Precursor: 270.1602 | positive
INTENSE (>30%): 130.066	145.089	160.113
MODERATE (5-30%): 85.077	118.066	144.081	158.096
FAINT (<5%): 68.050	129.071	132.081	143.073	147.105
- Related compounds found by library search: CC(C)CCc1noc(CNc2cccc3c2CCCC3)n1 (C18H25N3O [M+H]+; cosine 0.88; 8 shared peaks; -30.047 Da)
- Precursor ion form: [M+H]+
- Possible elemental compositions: C16H19N3O (+0.4 ppm), C11H19F4N3 (+5.2 ppm), C9H16FN9 (+6.1 ppm), C15H24ClNO (-6.4 ppm), C11H25FNO3P (-10.0 ppm); 12 CHNOPSFCl formulas within 10 ppm
- what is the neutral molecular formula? C16H19N3O
- Structure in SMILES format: n1c(C2CC2)noc1CNc1cccc2c1CCCC2
- Compound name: N-[(3-cyclopropyl-1,2,4-oxadiazol-5-yl)methyl]-5,6,7,8-tetrahydronaphthalen-1-amine
- Instrument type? Bruker timsTOF Pro 2
- Which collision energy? 40 eV
- Collision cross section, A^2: 168.8
